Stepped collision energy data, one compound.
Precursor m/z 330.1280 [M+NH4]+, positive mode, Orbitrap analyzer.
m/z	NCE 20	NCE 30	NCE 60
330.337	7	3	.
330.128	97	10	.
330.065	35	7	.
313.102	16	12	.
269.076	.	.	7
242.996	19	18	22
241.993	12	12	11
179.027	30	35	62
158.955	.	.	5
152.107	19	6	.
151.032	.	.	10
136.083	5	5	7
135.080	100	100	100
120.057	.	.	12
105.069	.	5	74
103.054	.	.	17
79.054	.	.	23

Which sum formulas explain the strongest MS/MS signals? 313.102 C17H17N2O2S+, 79.054 C6H7+. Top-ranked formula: C17H16N2O2S. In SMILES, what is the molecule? Cc1ccccc1NC(=O)NCc1ccc(-c2cccs2)o1.
